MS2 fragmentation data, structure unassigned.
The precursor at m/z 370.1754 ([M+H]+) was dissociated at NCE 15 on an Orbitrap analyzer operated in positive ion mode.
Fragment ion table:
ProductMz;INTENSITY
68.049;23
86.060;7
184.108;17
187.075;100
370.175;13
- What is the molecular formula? C20H23N3O4
- Structure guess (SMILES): CCc1nnc(C2CC(O)CN2C(=O)Cc2coc3cc(C)c(C)cc23)o1
